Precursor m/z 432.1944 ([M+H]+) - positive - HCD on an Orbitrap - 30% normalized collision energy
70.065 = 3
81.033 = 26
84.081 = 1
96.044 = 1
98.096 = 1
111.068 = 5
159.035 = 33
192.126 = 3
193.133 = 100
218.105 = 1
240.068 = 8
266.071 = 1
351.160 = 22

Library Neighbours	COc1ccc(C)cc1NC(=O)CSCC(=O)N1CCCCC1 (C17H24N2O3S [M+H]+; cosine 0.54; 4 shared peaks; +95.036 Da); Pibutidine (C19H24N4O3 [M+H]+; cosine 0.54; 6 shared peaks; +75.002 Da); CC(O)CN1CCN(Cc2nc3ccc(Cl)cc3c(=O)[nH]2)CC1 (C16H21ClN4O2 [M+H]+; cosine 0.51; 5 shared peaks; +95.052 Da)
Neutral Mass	431.1879
Formula	C22H29N3O4S
Precursor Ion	C22H30N3O4S+
Fragments	193.133 C11H17N2O+; 159.035 C6H9NO2S+; 81.033 C5H5O+
Groups	amide; tertiary amine; pyridine; piperidine; furan
Name	lafutidine
Smiles	O=C(C[S+]([O-])Cc1ccco1)NCC=CCOc1cc(CN2CCCCC2)ccn1
